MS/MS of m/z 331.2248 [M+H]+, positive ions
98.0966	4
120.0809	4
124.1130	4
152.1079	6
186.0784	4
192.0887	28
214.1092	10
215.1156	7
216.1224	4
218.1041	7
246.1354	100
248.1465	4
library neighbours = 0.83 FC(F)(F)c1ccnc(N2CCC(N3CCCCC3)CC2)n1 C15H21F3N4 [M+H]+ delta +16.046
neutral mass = 330.2168
formula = C17H26N6O
precursor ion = C17H27N6O+
fragments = 246.1354 C12H16N5O+; 214.1092 C11H12N5+; 192.0887 C8H10N5O+
neutral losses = C5H11N (piperidine) to 246.1354
smiles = COCc1cc(N2CCCC2CN2CCCCC2)n2ncnc2n1
instrument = Bruker timsTOF Pro 2
collision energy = 40 eV
ccs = 181.0
